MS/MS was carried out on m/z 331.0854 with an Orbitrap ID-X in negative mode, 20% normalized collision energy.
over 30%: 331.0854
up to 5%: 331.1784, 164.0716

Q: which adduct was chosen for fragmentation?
[M-H]-
Candidate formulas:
C17H17ClN2O3 (-0.3 ppm), C13H21ClF3O2P (+2.1 ppm), C18H12F4N2 (-3.0 ppm), C11H12N10OS (+3.2 ppm); 36 CHNOPSFCl formulas within 5 ppm
Neutral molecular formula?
C17H17ClN2O3
Enter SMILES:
O=C(CN1C(=O)C2C3CCC(C3)C2C1=O)Nc1cccc(Cl)c1
